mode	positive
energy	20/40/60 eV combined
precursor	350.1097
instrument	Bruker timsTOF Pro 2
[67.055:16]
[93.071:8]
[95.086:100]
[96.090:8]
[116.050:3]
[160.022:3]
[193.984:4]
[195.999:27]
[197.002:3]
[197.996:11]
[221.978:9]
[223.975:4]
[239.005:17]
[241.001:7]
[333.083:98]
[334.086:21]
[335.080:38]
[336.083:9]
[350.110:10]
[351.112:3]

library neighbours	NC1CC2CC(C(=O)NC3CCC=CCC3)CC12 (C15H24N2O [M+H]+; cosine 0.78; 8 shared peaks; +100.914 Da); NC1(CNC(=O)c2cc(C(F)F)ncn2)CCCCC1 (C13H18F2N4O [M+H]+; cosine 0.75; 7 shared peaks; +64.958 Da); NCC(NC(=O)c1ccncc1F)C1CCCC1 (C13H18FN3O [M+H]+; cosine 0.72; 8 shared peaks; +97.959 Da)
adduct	[M+H]+
formula	C17H20ClN3OS
groups	amide, primary amine, benzene ring, aryl chloride
smiles	CC1(N)CCC(NC(=O)c2cc(-c3ccc(Cl)cc3)ns2)CC1
name	N-(4-amino-4-methylcyclohexyl)-3-(4-chlorophenyl)-1,2-thiazole-5-carboxamide
